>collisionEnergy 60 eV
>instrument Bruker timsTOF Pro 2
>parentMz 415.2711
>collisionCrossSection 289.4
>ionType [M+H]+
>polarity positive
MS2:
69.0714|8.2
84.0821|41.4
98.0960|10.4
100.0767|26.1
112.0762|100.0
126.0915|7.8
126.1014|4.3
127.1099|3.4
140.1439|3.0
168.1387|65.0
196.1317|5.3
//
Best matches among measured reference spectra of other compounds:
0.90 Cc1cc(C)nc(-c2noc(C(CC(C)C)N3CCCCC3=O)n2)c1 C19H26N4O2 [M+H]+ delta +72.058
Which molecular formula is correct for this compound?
C23H34N4O3
What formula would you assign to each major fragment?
168.1387 C10H18NO+; 112.0762 C6H10NO+; 100.0767 C5H10NO+; 98.0960 C6H12N+; 84.0821 C5H10N+
Index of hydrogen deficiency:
9
Structure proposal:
CC(C)CC(C(=O)N1CCC(CNC(=O)c2ccccn2)CC1)N1CCCCC1=O
